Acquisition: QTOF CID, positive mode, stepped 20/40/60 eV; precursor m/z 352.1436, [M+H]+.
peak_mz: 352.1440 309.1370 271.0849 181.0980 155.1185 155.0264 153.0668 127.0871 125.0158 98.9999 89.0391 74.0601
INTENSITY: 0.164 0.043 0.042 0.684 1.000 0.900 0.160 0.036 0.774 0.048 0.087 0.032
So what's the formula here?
C17H22ClN3O3
Tentative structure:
COc1cc(Cl)ccc1CNC(=O)N1CC(NC(=O)C2CCC2)C1
